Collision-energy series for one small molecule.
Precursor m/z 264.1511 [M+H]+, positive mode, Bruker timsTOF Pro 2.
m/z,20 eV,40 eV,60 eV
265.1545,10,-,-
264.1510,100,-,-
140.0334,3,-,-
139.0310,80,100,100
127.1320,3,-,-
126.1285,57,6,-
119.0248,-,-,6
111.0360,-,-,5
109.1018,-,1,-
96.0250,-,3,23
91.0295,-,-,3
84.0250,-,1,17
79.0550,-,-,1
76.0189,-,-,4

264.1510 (C14H19FN3O+) is most intense at low collision energy but is overtaken by 139.0310 (C6H4FN2O+) at high collision energy.
{"formula": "C14H18FN3O", "smiles": "O=C(Nc1cncc(F)c1)N1CC2CCCCC2C1"}
